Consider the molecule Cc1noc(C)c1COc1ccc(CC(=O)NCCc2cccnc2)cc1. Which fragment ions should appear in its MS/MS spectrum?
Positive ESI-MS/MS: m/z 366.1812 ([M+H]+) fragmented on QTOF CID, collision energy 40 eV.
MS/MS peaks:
m/z 68.050(0.12) C4H6N+; 93.058(0.18) C6H7N+; 106.066(0.88) C7H8N+; 107.049(0.09) C7H7O+; 110.060(1.00) C6H8NO+; 123.092(0.12) C7H11N2+; 136.076(0.08) C8H10NO+; 257.130(0.33) C15H17N2O2+.
CCS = 177.5
